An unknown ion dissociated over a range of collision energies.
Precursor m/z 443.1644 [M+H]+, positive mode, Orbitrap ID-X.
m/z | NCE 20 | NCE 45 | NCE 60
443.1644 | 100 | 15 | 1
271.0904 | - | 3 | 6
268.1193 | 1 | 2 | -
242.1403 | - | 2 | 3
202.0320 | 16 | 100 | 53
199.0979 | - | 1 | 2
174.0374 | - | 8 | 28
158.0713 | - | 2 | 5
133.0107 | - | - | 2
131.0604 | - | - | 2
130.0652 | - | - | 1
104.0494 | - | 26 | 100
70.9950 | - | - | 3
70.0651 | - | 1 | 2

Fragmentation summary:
202.0320 C11H8NOS+; 174.0374 C10H8NS+
Which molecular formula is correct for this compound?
C24H22N6OS
Molecular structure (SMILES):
Cc1nc(-c2ccccc2)sc1C(=O)N1CCN(c2ccc(-c3ccncc3)nn2)CC1
